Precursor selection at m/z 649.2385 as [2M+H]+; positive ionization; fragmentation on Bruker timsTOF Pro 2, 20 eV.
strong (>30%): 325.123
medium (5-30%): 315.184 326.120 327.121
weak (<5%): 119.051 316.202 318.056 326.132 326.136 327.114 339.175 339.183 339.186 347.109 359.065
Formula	C15H20N2O4S
Rdbe	7
Groups	amide; alcohol; sulfonamide; benzene ring; pyrrolidine
Smiles	O=C(c1cccc(CO)c1)N1CCC(S(=O)(=O)NC2CC2)C1
